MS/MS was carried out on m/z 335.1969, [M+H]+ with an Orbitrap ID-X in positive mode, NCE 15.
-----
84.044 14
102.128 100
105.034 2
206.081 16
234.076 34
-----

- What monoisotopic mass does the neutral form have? 334.1893
- Which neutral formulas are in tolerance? C18H26N2O4 (+1.1 ppm), C21H25F3 (-3.6 ppm), C13H27ClN6O2 (+3.7 ppm); 14 CHNOPSFCl formulas within 5 ppm
- So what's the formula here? C18H26N2O4
- What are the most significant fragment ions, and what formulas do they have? 234.076 C12H12NO4+; 206.081 C11H12NO3+; 102.128 C6H16N+
- Informative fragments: 105.034 = benzoyl
- Is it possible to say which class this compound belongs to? Amino acids, peptides, and analogues
- What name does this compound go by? proglumide
- SMILES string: c1cccc(C(=O)NC(CCC(=O)O)C(=O)N(CCC)CCC)c1
